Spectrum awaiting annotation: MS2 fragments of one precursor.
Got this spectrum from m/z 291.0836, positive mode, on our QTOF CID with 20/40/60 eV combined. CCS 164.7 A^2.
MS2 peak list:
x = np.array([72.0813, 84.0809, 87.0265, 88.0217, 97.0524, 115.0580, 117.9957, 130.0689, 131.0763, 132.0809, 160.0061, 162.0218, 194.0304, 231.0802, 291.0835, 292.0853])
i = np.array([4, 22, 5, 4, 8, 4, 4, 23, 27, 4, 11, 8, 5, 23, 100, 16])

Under [M+H]+, neutral M equals 291.0836 - 1.0073 = 290.0763 Da.
10 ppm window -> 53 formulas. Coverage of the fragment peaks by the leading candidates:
C11H18N2O3S2 +1.5 ppm, 91%
C6H19ClN6OS2 +4.5 ppm, 81%
C8H16F2N2O5S +5.3 ppm, 88%
Final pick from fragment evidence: C11H18N2O3S2, at +1.5 ppm, RDBE 4.
Major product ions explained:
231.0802 C9H15N2O3S+, loss of C2H4S
162.0218 C5H8NO3S+, loss of C6H11NS
160.0061 C5H6NO3S+, loss of C6H13NS
131.0763 C6H13NS+, loss of C5H6NO3S
130.0689 C6H12NS+, loss of C5H7NO3S
97.0524 C5H7NO+, loss of C6H12NO2S2
84.0809 C5H10N+, loss of C6H9NO3S2
Confirmed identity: 4-[(3,5-dimethyl-1,2-oxazol-4-yl)sulfonyl]-2,2-dimethylthiomorpholine, C11H18N2O3S2, Cc1onc(C)c1S(=O)(=O)N1CCSC(C)(C)C1
